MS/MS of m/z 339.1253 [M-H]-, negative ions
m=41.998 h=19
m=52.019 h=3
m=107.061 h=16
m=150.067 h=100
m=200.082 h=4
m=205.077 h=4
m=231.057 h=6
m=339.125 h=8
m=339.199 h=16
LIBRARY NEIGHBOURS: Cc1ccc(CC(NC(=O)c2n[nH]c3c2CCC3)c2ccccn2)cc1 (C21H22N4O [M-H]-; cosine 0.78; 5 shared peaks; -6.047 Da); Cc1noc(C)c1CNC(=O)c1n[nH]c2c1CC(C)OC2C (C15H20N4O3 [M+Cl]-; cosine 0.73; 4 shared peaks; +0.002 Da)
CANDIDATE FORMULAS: C15H23F3O3S (+1.7 ppm), C21H24S2 (+1.9 ppm), C18H17FN4O2 (-2.9 ppm), C12H22ClF5N2O (-4.4 ppm), C20H21ClN2O (-4.9 ppm); 32 CHNOPSFCl formulas within 5 ppm
FORMULA: C18H17FN4O2
PRECURSOR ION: C18H16FN4O2-
DIAGNOSTIC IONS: 41.998 = cyanate
SMILES: Fc1ccc(-c2nc(CCNC(=O)c3n[nH]c4c3CCC4)co2)cc1
INSTRUMENT: Orbitrap ID-X
COLLISION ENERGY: NCE 30%
